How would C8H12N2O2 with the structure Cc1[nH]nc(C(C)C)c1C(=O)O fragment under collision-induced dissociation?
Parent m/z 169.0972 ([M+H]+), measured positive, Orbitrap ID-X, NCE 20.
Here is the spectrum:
m/z	INTENSITY
83.0600	10.6
109.0393	2.4
125.1070	2.5
127.0499	25.5
169.0970	100.0
